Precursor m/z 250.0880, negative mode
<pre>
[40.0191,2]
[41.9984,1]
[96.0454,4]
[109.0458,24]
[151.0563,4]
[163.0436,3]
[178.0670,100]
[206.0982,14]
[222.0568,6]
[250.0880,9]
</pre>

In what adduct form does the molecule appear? [M-H]-. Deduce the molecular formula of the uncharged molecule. C13H14FNO3. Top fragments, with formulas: 206.0982 C12H13FNO-, 178.0670 C10H9FNO-, 109.0458 C7H6F-. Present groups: carboxylic acid; amide; benzene ring; aryl fluoride. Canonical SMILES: Cc1cc(F)cc(C(=O)NC2(C(=O)O)CCC2)c1. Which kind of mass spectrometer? Orbitrap ID-X. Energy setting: 30% (normalized).
